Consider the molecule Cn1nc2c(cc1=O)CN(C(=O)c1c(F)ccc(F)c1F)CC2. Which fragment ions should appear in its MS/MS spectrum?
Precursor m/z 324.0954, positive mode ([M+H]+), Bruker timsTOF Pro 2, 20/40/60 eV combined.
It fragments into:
[
> 324.096(1.000) = C15H13F3N3O2+
> 159.006(0.465) = C7H2F3O+
> 304.089(0.174) = C15H12F2N3O2+
> 164.082(0.143) = C8H10N3O+
> 131.011(0.136) = C6H2F3+
> 149.072(0.079)
> 137.072(0.058)
> 150.069(0.057)
> 163.075(0.053)
> 121.077(0.024)
> 81.014(0.023)
> 148.051(0.023)
> 289.066(0.022) = C14H9F2N3O2+
> 245.052(0.021)
> 218.041(0.020)
]
